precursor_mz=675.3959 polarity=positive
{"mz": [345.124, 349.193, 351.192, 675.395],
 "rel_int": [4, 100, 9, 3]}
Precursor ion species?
[2M+Na]+
Formula:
C17H30N2O2S
Composition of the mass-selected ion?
C34H60N4NaO4S2+
MS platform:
Bruker timsTOF Pro 2
Which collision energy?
20/40/60 eV combined
Collision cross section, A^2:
264.9
